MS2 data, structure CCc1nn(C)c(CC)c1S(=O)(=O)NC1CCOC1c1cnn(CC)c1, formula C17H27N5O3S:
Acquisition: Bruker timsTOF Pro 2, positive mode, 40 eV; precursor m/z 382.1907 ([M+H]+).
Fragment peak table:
M/Z: 70.065; 97.077; 107.062; 109.077; 123.093; 125.072; 135.092; 137.108; 139.123; 147.092; 150.103; 153.103; 155.064; 164.119; 165.049; 167.064; 181.122; 185.075; 201.070; 203.070
relative abundance: 20; 2; 3; 11; 4; 3; 3; 16; 3; 4; 12; 5; 7; 10; 4; 9; 17; 6; 100; 7
